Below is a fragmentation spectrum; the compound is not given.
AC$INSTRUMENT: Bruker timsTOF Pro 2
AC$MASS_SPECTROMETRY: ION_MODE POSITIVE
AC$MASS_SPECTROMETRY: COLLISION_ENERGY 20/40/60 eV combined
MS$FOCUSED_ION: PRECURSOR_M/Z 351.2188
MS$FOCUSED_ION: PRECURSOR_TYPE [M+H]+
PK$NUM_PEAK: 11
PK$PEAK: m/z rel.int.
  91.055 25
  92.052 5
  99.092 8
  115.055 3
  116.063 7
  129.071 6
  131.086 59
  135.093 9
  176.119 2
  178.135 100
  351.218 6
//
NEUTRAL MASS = 350.2107
FRAGMENTS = 178.135 C10H16N3+, 131.086 C10H11+, 91.055 C7H7+
DIAGNOSTIC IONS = 91.055 = benzyl/tropylium
FORMULA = C21H26N4O
RDBE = 11
SMILES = O=C(NC(c1ccccc1)C1CC1)N1CCN(Cc2ccccn2)CC1
NAME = N-[cyclopropyl(phenyl)methyl]-4-[(pyridin-2-yl)methyl]piperazine-1-carboxamide
